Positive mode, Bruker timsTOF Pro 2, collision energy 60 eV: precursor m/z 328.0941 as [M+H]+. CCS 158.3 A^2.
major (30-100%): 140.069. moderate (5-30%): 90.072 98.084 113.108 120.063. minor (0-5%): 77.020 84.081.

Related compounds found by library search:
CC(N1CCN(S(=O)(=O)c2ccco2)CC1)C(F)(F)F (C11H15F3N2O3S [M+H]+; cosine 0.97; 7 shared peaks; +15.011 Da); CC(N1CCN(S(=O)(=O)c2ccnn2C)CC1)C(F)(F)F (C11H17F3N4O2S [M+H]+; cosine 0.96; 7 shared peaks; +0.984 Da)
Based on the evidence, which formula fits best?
C11H16F3N3O3S
What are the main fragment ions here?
140.069 C5H9F3N+; 120.063 C5H8F2N+; 113.108 C6H13N2+
Rings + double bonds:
4
Which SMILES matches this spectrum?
C1CN(C(C)C(F)(F)F)CCN1S(=O)(=O)Cc1ccon1
